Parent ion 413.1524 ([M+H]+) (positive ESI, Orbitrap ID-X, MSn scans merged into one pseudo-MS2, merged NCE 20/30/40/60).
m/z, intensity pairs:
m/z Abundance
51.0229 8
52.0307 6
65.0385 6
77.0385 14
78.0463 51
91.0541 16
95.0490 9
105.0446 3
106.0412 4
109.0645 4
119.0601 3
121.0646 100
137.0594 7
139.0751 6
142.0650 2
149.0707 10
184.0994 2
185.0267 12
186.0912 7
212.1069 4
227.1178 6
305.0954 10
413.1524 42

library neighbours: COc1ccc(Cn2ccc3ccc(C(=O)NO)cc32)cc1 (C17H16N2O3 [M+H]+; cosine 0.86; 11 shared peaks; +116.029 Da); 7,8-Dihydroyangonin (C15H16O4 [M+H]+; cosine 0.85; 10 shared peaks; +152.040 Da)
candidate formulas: C22H24N2O4S (-1.3 ppm), C13H23F2N6O5P (+3.8 ppm), C18H17F5N6 (+4.0 ppm), C19H25FN2O5S (-4.1 ppm); 91 CHNOPSFCl formulas within 5 ppm
formula: C22H24N2O4S
diagnostic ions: 91.0541 = benzyl/tropylium; 77.0385 = phenyl
smiles: COc1ccc(C2c3cccn3CCN2S(=O)(=O)c2ccc(OC)c(C)c2)cc1
